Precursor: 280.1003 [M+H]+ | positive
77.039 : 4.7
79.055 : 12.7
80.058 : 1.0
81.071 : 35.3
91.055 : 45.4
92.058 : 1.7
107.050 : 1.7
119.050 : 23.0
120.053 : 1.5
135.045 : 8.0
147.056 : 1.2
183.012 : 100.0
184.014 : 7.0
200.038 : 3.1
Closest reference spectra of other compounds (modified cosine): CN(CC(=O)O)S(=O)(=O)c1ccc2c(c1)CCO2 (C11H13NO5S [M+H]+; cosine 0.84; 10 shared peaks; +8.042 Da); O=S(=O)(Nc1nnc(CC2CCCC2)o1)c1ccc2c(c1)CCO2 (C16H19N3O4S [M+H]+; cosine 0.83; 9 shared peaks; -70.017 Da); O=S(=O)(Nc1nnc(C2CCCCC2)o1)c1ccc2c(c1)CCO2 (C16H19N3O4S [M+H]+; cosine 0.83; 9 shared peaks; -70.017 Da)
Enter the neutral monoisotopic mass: 279.0929
Formula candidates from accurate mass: C14H17NO3S (+0.4 ppm), C11H16ClF2N3O (-7.1 ppm), C12H16F3NOS (+9.2 ppm), C13H20Cl2FN (-9.5 ppm); 25 CHNOPSFCl formulas within 10 ppm
What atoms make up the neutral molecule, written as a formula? C14H17NO3S
Precursor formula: C14H18NO3S+
Class-specific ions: 91.055 = benzyl/tropylium; 77.039 = phenyl
SMILES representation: C12CC(NS(=O)(=O)c3cccc4c3OCC4)CC1C2
Identified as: N-{bicyclo[3.1.0]hexan-3-yl}-2,3-dihydro-1-benzofuran-7-sulfonamide
MS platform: Bruker timsTOF Pro 2
Energy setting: stepped 20/40/60 eV
